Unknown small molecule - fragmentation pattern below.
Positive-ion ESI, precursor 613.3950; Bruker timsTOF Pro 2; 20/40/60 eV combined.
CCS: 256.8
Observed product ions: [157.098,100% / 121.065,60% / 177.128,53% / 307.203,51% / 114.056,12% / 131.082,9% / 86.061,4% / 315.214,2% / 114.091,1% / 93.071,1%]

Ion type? [2M+H]+. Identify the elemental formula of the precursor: C34H53N4O6+. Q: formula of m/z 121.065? C8H9O+. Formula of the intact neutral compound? C17H26N2O3. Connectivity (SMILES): CC(C)COc1ccc(C(C)NC(=O)N2CCCCO2)cc1.
